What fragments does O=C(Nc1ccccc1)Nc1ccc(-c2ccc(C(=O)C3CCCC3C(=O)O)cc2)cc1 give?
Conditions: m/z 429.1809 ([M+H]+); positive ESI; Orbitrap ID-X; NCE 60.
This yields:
[67.054,21] C5H7+, [94.065,100] C6H8N+, [95.049,23] C6H7O+, [105.044,4] C6H5N2+, [168.081,6] C12H10N+, [196.076,27] C13H10NO+, [222.055,6] C14H8NO2+, [310.145,5] C19H20NO3+
